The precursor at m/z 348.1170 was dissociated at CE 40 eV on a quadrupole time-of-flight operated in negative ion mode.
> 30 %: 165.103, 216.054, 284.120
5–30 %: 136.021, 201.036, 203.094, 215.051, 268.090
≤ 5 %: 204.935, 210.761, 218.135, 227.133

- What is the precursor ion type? [M-H]-
- Composition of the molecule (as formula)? C17H17F2N3O3
- Report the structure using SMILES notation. Cn1cc(C(=O)N2CCC(C(=O)O)CC2)c(-c2ccc(F)cc2F)n1
